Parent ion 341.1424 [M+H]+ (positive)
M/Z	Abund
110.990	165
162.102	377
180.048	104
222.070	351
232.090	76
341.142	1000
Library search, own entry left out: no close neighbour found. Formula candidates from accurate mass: C10H24N6O3S2 (0.0 ppm), C18H20N4OS (-1.9 ppm), C14H23ClF2N2O3 (-4.1 ppm); 28 CHNOPSFCl formulas within 5 ppm. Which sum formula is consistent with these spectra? C18H20N4OS. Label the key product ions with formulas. 180.048 C9H10NOS+; 162.102 C9H12N3+; 110.990 C5H3OS+. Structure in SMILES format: CCCc1nc2cccnc2n1C1CCN(C(=O)c2ccsc2)C1. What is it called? 3-{2-PROPYL-3H-IMIDAZO[4,5-B]PYRIDIN-3-YL}-1-(THIOPHENE-3-CARBONYL)PYRROLIDINE. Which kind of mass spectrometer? Orbitrap ID-X. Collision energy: NCE 20%.
